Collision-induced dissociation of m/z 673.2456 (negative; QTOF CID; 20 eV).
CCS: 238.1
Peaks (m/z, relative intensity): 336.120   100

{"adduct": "[2M-H]-", "formula": "C14H14F3N7", "rdbe": "10"}
